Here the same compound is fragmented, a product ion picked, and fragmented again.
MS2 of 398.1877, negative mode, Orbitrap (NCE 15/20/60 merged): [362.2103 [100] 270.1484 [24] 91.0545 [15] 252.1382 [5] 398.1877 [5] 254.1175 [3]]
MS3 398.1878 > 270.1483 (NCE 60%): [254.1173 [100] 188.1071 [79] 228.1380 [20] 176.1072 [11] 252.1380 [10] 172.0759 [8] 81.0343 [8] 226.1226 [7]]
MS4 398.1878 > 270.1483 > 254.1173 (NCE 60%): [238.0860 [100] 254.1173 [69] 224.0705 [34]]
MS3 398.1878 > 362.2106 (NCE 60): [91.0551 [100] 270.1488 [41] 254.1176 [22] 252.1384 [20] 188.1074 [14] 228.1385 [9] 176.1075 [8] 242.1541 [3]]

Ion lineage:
C24H29ClNO2- -(C7H9Cl)-> C17H20NO2- -(CH4)-> C16H16NO2-
C24H29ClNO2- -(ClH)-> C24H28NO2-
- What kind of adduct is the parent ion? [M+Cl]-
- Formula: C24H29NO2
- Report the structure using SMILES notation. CC1(C)CC(=O)C2=C(C1)NC1=C(C(=O)CC(C)(C)C1)C2Cc1ccccc1
- Annotated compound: 9-Benzyl-3,3,6,6-tetramethyl-3,4,6,7,9,10-hexahydro-1,8(2H,5H)-acridinedione
